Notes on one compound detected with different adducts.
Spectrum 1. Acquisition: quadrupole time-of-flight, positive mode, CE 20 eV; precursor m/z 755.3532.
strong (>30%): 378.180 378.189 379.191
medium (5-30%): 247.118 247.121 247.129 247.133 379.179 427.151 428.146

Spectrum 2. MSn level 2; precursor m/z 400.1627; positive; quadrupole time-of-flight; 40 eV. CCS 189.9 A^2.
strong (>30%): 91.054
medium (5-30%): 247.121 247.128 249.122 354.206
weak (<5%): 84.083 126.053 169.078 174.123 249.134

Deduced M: 377.1730 from 755.3532 as [2M+H]+; 377.1735 from 400.1627 as [M+Na]+.
{"formula": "C22H23N3O3", "fragments": "from the [2M+H]+ precursor, 378.180 C22H24N3O3+; 247.121 C17H15N2+", "smiles": "O=C(O)C1(CNCc2cn(Cc3ccccc3)nc2-c2ccccc2)COC1", "name": "3-({[(1-benzyl-3-phenyl-1H-pyrazol-4-yl)methyl]amino}methyl)oxetane-3-carboxylic acid"}
